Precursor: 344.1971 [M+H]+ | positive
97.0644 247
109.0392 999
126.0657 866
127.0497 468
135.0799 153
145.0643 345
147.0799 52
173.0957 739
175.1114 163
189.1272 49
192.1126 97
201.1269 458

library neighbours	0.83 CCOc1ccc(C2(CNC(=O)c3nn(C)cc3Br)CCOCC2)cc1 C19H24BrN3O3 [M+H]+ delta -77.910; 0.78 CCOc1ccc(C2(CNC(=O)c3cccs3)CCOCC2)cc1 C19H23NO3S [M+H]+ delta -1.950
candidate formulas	C19H25N3O3 (+0.7 ppm), C16H26FN3O4 (-2.7 ppm), C17H30NO4P (-4.1 ppm); 20 CHNOPSFCl formulas within 5 ppm
formula	C19H25N3O3
smiles	CCOc1ccc(C2(CNC(=O)c3ccn(C)n3)CCOCC2)cc1
instrument	Orbitrap ID-X
collision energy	30% (normalized)
